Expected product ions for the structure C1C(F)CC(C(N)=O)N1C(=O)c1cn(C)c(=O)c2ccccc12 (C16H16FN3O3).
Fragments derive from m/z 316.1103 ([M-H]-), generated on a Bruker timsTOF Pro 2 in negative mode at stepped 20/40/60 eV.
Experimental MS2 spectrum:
174.056   100, 273.106   28, 253.099   20, 296.104   18, 228.054   16, 213.031   11, 159.032   8, 201.067   7
